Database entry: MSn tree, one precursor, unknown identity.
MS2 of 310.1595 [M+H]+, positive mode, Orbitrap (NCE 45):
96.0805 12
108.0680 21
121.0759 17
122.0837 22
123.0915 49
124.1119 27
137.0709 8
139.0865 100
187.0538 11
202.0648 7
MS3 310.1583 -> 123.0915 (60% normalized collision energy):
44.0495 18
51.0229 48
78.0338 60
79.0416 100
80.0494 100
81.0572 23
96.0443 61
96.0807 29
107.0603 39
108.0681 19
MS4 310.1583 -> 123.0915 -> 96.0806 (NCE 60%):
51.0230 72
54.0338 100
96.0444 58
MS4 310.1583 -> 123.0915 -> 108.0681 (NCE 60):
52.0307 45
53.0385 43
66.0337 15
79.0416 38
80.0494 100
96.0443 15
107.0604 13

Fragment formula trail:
C15H24N3O2S+ -(C8H13NO2S)-> C7H11N2+ -(CHN)-> C6H10N+
C15H24N3O2S+ -(C8H13NO2S)-> C7H11N2+ -(CH3)-> C6H8N2+
- Give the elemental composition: C15H23N3O2S
- Proposed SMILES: CN(C)c1ccc(S(=O)(=O)N2CCCC2C2CCC2)cn1
